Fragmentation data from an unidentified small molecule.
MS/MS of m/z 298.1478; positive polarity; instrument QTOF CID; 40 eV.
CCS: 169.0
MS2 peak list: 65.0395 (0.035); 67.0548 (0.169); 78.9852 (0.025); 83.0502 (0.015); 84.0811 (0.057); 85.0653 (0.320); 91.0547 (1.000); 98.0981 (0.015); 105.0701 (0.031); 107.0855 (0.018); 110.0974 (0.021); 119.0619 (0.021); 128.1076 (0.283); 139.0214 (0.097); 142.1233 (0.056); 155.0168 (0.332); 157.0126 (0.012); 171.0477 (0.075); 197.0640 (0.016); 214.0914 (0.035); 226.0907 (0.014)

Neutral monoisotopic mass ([M+H]+): 298.1478 - 1.0073 = 297.1405 Da
For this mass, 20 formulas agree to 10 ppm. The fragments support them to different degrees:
C13H17F2N5O +1.4 ppm, 95%
C15H23NO3S +2.2 ppm, 99%
C16H16FN5 +5.2 ppm, 82%
C15H20FNO4 +9.7 ppm, 80%
For C15H23NO3S, m/z 78.9852 corresponds to CH3O2S+; C13H17F2N5O offers no such fragment.
Fragment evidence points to C15H23NO3S; deviation +2.2 ppm, 5 rings plus double bonds.
Sub-formulas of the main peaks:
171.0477 C8H11O2S+, loss of C7H13NO
155.0168 C7H7O2S+, loss of C8H17NO
139.0214 C7H7OS+, loss of C8H17NO2
128.1076 C7H14NO+, loss of C8H10O2S
91.0547 C7H7+, loss of C8H17NO3S
85.0653 C5H9O+, loss of C10H15NO2S
67.0548 C5H7+, loss of C10H17NO3S
All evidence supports C15H23NO3S with the connectivity Cc1ccc(S(=O)(=O)CC(C)NC2CCCOC2)cc1.
